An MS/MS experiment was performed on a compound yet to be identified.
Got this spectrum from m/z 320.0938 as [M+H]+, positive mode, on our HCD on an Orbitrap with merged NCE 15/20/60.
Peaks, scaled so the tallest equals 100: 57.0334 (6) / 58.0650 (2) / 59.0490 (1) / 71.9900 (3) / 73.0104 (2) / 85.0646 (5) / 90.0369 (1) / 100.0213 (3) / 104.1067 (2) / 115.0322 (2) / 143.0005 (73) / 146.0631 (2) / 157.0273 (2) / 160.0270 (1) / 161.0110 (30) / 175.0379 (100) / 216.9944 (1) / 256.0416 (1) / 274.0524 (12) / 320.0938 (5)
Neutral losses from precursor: C2H6O (ethanol) to 274.0524
Proposed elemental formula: C11H18ClN5O2S
What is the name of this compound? 2-[(4-chloro-1-methyl-1H-pyrazol-3-yl)carbonyl]-N-(3-ethoxypropyl)hydrazinecarbothioamide
Inferred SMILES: c1(Cl)cn(C)nc1C(=O)NNC(=S)NCCCOCC
